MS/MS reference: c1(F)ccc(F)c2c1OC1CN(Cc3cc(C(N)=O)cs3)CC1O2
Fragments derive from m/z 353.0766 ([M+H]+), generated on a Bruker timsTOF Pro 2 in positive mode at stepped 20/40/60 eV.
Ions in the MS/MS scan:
strong (>30%): 113.006 [C5H5OS+] 140.017
medium (5-30%): 85.011 [C4H5S+] 142.015
weak (<5%): 94.995 [C5H3S+] 97.011 [C5H5S+] 112.022 [C5H6NS+] 353.076 [C16H15F2N2O3S+]
CCS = 182.2
